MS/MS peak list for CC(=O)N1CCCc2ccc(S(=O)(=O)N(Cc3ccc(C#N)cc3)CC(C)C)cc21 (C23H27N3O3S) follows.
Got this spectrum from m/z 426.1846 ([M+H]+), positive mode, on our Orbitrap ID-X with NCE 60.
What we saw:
m/z:89.0385, rel_int:11, annotation:C7H5+
m/z:105.0698, rel_int:3, annotation:C8H9+
m/z:116.0494, rel_int:100, annotation:C8H6N+
m/z:132.0807, rel_int:8, annotation:C9H10N+
m/z:133.0885, rel_int:11, annotation:C9H11N+
m/z:146.0599, rel_int:14, annotation:C9H8NO+
m/z:150.0913, rel_int:4
m/z:174.0913, rel_int:12, annotation:C11H12NO+
m/z:192.1018, rel_int:3
m/z:219.0918, rel_int:9
m/z:245.1074, rel_int:2
m/z:265.0427, rel_int:4, annotation:C15H9N2OS+
